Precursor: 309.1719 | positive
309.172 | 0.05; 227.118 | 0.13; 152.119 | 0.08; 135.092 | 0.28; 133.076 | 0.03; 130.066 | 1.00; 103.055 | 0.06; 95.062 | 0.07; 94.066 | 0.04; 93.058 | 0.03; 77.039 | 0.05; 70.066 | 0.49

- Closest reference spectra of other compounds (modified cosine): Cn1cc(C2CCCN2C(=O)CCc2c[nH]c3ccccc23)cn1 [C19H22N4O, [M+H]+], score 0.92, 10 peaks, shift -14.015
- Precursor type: [M+H]+
- Neutral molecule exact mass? 308.1637
- Formula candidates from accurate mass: C18H20N4O (+3.0 ppm), C18H28S2 (+4.5 ppm), C11H17FN10 (+8.0 ppm), C15H26F2O2S (+8.0 ppm), C15H30ClO2P (-8.3 ppm); 23 CHNOPSFCl formulas within 10 ppm
- Composition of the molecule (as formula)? C18H20N4O
- Give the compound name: 2-(1H-indol-3-yl)-1-[2-(1-methyl-1H-pyrazol-4-yl)pyrrolidin-1-yl]ethan-1-one
- Give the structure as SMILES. N1(C(=O)Cc2c[nH]c3ccccc23)CCCC1c1cnn(C)c1
- Instrument: Bruker timsTOF Pro 2
- Which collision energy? stepped 20/40/60 eV
- Collision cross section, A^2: 175.8
